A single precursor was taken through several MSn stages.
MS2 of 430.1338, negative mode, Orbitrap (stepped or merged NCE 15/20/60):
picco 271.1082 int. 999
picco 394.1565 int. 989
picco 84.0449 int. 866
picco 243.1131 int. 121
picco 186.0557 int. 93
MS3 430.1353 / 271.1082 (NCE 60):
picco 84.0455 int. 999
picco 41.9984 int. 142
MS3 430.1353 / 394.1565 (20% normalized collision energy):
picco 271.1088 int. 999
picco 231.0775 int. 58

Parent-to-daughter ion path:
C22H22ClFN3O3-, minus C7H7ClFN gives C15H15N2O3-
C22H22ClFN3O3-, minus ClH gives C22H21FN3O3-
Fragmented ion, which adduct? [M+Cl]-
Identify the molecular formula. C22H22FN3O3
Suggested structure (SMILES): O=C(Nc1ccc(CN2CCCC2=O)cc1)C1CC(=O)N(c2ccccc2F)C1
